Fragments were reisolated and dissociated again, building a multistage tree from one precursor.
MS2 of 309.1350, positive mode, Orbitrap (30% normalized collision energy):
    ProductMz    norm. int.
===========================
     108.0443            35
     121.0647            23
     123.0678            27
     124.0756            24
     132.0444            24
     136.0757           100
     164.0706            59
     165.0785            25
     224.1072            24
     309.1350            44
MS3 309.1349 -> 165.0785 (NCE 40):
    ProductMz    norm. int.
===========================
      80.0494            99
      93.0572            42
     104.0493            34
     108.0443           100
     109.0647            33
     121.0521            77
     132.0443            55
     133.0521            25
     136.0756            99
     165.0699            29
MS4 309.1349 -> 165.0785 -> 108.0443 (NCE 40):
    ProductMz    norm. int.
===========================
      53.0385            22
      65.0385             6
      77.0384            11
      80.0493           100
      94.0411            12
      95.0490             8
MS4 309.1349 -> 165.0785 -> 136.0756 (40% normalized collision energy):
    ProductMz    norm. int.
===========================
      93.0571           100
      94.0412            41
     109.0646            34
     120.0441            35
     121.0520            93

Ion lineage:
C17H17N4O2+ -(C8H6N3)-> C9H11NO2+ -(C3H5O)-> C6H6NO+
C17H17N4O2+ -(C8H6N3)-> C9H11NO2+ -(CHO)-> C8H10NO+
Q: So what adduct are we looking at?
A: [M+H]+
Q: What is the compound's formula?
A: C17H16N4O2
Q: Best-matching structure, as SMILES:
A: COc1ccccc1NC(=O)Cn1cc(-c2ccccc2)nn1
